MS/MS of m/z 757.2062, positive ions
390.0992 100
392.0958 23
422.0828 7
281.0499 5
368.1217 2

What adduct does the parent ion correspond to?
[2M+Na]+
Proposed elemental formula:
C20H18ClN3O2
Instrument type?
Bruker timsTOF Pro 2
Collision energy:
60 eV
Collision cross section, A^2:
260.3
